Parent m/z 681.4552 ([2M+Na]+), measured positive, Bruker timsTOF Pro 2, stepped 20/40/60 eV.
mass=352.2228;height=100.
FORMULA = C17H27N7
PRECURSOR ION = C34H54N14Na+
RDBE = 8
